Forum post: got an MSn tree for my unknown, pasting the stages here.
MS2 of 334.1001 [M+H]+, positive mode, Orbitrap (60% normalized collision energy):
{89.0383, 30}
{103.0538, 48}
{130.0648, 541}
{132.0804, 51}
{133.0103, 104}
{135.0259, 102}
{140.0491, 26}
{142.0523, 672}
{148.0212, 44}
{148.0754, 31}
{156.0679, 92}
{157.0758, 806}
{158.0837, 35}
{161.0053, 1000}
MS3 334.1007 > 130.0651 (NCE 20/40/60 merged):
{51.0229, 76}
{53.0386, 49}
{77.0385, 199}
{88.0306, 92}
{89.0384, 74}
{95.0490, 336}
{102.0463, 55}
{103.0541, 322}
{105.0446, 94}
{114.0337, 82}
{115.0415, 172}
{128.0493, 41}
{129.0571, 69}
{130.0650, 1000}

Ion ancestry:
C19H16N3OS+ -(C10H8N2OS)-> C9H8N+
Elemental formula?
C19H15N3OS
Which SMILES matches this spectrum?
Cc1[nH]c2ccccc2c1C=NNC(=O)c1csc2ccccc12
